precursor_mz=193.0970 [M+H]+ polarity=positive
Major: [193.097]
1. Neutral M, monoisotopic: 192.0899
2. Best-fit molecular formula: C10H12N2O2
3. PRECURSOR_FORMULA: C10H13N2O2+
4. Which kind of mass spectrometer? Orbitrap ID-X
5. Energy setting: NCE 15%
